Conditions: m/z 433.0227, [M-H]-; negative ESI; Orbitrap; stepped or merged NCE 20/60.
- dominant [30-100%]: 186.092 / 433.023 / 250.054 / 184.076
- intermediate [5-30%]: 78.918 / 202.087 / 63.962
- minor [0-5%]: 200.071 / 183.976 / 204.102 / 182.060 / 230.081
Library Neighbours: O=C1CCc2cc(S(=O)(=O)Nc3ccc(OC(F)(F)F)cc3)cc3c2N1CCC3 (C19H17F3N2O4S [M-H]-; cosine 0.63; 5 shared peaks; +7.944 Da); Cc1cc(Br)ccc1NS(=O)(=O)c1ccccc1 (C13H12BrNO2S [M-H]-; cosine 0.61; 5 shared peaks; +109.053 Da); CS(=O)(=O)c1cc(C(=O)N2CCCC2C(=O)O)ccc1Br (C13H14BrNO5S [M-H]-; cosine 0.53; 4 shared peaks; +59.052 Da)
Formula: C19H19BrN2O3S
Fragments: 250.054 C12H12NO3S-, 186.092 C12H12NO-, 184.076 C12H10NO-, 78.918 Br-, 63.962 O2S-
Smiles: Cc1cc(Br)ccc1NS(=O)(=O)c1cc2c3c(c1)CCC(=O)N3CCC2
